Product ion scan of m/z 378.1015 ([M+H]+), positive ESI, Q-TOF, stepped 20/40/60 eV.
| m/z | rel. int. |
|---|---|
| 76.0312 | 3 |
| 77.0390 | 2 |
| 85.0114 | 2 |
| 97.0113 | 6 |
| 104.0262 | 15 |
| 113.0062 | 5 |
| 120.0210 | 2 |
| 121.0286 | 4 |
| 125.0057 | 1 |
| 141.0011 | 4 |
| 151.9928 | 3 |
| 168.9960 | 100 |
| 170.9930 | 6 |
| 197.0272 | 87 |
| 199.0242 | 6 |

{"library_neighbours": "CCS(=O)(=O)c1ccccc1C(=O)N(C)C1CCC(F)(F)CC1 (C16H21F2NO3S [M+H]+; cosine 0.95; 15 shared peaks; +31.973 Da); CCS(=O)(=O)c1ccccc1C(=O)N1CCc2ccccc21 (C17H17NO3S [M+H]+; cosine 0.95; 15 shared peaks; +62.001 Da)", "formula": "C18H19NO6S", "smiles": "O(C)C(=O)COc1cccc(NC(=O)c2ccccc2S(=O)(=O)CC)c1"}
